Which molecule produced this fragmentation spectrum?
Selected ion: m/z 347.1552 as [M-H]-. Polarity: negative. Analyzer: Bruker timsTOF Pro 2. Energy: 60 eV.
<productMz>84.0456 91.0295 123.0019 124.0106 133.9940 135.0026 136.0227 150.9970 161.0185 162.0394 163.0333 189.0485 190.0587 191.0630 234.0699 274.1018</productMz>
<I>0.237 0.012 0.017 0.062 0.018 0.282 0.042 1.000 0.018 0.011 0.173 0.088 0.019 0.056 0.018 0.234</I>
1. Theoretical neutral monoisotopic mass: 348.1620
2. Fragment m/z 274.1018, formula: C14H16N3OS-
3. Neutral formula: C17H24N4O2S
4. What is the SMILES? CCSc1ccc(NC(=O)N2CCCC(N3CCCC3=O)C2)cn1
